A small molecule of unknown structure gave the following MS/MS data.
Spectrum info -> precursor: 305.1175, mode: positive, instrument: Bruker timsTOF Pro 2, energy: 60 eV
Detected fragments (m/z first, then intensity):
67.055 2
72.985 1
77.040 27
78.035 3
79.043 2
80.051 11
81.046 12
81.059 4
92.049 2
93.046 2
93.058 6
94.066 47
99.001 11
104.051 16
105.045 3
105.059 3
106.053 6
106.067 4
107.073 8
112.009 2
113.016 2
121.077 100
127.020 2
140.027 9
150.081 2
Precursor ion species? [M+H]+. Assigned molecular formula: C15H17ClN4O. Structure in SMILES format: CNc1ccc(Cl)c(C(=O)NC2CCCc3cn[nH]c32)c1.
